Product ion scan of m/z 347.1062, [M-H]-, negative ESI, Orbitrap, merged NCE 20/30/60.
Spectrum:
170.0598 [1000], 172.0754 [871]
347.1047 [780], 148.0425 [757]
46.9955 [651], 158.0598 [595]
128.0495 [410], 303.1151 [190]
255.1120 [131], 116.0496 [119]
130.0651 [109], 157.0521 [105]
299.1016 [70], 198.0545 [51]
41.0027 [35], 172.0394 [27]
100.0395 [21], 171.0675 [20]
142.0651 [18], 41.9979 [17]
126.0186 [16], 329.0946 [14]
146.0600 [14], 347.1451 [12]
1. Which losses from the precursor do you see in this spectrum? CO2 (carbon dioxide) to 303.1151
2. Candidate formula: C17H20N2O4S
3. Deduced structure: CSCCC(NC(=O)Cn1cc(C(C)=O)c2ccccc21)C(=O)O
4. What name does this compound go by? EiM08-11071
